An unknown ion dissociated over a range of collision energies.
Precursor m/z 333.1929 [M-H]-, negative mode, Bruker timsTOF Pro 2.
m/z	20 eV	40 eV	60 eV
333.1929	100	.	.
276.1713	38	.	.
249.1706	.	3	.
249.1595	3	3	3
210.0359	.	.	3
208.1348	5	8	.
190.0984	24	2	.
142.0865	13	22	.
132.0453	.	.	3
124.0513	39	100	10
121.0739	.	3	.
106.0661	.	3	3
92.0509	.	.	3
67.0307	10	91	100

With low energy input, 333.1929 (C17H25N4O3-) is the prominent product ion; with high energy input, 67.0307 (C3H3N2-) is.
{"formula": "C17H26N4O3", "smiles": "CNC(=O)c1ccn(C2CCCN(C(=O)C3(COC)CCC3)C2)n1", "name": "1-{1-[1-(methoxymethyl)cyclobutanecarbonyl]piperidin-3-yl}-N-methyl-1H-pyrazole-3-carboxamide"}
